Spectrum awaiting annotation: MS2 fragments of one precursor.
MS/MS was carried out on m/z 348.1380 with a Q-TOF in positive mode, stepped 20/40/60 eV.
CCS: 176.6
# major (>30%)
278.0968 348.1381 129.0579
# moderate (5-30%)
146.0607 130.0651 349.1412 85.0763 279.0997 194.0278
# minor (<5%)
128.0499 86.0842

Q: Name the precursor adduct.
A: [M+H]+
Q: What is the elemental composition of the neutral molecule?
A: C17H21N3O3S
Q: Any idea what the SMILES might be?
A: CCCC(=O)N1CCN(S(=O)(=O)c2cccc3cnccc23)CC1
